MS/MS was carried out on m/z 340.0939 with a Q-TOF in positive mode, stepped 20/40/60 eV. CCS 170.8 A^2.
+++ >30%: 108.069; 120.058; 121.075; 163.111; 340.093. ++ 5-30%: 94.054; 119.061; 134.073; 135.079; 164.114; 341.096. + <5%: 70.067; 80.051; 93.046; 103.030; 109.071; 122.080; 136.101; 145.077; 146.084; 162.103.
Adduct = [M+H]+
Fragments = 121.075 C7H9N2+, 70.067 C4H8N+
Diagnostic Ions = 70.067 = pyrrolinium (proline/pyrrolidine immonium)
Formula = C15H15F2N3O2S
Rdbe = 9
Smiles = c1ccnc(N2CCCC2)c1NS(=O)(=O)c1ccc(F)cc1F
